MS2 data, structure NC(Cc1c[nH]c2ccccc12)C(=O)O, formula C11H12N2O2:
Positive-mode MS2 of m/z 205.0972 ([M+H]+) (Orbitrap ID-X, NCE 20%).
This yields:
```
118.0650 3
132.0807 3
144.0807 11
146.0599 64
159.0916 8
170.0601 4
188.0705 100
```
